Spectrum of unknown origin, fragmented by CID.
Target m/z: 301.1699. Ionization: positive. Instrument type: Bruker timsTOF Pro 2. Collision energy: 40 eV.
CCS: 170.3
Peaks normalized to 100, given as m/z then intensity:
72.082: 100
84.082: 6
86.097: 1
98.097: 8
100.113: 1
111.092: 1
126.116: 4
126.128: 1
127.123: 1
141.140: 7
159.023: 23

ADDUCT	[M+H]+
FORMULA	C13H24N4O2S
SMILES	CCN1CC(C)N(S(=O)(=O)c2cnn(CC)c2)C(C)C1
